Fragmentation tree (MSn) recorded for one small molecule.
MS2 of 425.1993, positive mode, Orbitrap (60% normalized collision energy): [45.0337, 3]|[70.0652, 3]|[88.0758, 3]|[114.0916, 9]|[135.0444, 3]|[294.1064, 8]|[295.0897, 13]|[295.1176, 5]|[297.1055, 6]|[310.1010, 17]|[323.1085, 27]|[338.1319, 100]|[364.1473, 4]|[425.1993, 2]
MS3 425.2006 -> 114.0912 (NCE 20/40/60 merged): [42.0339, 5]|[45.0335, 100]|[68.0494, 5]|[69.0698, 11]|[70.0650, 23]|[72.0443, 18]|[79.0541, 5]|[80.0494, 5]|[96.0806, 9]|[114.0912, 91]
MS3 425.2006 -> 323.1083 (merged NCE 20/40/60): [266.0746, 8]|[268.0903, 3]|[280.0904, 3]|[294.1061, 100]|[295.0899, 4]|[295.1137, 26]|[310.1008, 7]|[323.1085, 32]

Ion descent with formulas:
C23H29N4O2S+ -(C17H17N3OS)-> C6H12NO+
Adduct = [M+H]+
Formula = C23H28N4O2S
Smiles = COc1ccc(-c2nc(N3CCN(CCO)CC3)c3c4c(sc3n2)CCCC4)cc1
